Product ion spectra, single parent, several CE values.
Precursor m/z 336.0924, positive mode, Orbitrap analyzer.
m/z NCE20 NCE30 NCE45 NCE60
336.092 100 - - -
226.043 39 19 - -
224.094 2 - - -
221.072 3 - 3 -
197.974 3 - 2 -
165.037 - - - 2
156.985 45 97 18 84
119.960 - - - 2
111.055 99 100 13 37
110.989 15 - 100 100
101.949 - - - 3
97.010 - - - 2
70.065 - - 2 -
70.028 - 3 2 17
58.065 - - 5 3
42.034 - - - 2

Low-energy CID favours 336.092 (C16H19ClN3OS+), whereas high-energy CID favours 110.989 (C5H3OS+).
adduct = [M+H]+
formula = C16H18ClN3OS
smiles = CN1CCN(c2c(Cl)cccc2NC(=O)c2cccs2)CC1
name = N-[3-chloro-2-(4-methyl-1-piperazinyl)phenyl]-2-thiophenecarboxamide
